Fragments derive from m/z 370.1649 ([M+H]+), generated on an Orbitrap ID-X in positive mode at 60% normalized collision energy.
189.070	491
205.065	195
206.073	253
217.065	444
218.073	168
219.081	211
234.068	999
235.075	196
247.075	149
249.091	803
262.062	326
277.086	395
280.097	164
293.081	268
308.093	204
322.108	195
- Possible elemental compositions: C21H23NO5 (0.0 ppm), C14H23N7O3S (-1.9 ppm), C14H29ClN3O4P (-2.2 ppm), C22H19N5O (-3.6 ppm), C14H21ClFN9 (-4.4 ppm); 31 CHNOPSFCl formulas within 5 ppm
- Molecular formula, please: C21H23NO5
- Formula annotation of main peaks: 249.091 C17H13O2+; 234.068 C16H10O2+; 217.065 C16H9O+
- Total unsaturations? 11
- Which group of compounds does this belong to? Organoheterocyclic compounds > Benzazepines
- NPClassifier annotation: Alkaloids / Tyrosine alkaloids
- What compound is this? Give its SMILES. COc1cc2c(cc1O)C1(OC)Cc3ccc4c(c3C1N(C)CC2)OCO4
- Name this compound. Fumaritridine
